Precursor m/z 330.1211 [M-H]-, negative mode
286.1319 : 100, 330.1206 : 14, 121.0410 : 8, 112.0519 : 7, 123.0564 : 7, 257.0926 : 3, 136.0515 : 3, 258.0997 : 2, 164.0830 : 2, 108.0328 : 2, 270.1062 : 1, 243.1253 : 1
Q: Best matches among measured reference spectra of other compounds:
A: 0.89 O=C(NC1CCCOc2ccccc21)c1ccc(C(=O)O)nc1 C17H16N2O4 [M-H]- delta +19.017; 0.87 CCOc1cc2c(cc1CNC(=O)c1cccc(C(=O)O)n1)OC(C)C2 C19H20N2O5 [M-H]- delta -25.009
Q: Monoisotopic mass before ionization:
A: 331.1281
Q: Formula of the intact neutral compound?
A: C15H17N5O4
Q: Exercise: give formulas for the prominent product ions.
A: 286.1319 C14H16N5O2-; 121.0410 C6H5N2O-; 112.0519 C4H6N3O-
Q: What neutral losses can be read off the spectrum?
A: CO2 (carbon dioxide) to 286.1319
Q: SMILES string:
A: COCc1nc2n(n1)CCCC2NC(=O)c1ccc(C(=O)O)cn1
Q: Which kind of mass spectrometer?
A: Bruker timsTOF Pro 2
Q: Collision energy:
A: stepped 20/40/60 eV
Q: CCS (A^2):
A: 192.9
